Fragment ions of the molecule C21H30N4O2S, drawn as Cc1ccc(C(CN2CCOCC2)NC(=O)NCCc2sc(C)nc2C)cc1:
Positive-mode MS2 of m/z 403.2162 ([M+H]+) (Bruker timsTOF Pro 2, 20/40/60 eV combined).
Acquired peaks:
(91.055,6)
(105.071,7)
(115.055,3)
(117.069,8)
(119.073,3)
(119.086,13)
(127.047,3)
(128.062,3)
(130.068,3)
(131.080,5)
(134.097,19)
(140.053,7)
(143.081,3)
(158.097,4)
(183.059,12)
(204.139,100)
(221.165,9)
(247.145,13)
(316.148,14)
(403.217,44)
CCS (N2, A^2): 194.1
